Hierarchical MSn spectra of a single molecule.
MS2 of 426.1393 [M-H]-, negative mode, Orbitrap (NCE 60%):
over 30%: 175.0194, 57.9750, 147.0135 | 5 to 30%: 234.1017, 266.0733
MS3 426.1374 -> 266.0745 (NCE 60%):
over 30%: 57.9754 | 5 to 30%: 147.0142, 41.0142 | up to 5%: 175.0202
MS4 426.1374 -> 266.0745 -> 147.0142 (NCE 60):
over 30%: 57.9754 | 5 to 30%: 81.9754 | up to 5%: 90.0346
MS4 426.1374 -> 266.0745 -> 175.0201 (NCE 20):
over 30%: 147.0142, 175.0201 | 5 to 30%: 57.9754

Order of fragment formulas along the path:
C24H20N5OS- -(C9H8N2O)-> C15H12N3S- -(C7H7N2)-> C8H5NS-
C24H20N5OS- -(C9H8N2O)-> C15H12N3S- -(C7H7)-> C8H5N3S-
Q: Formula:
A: C24H21N5OS
Q: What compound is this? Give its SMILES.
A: Cc1[nH]c(=O)c(C#N)c(C)c1CSc1nnc(-c2ccccc2)n1Cc1ccccc1
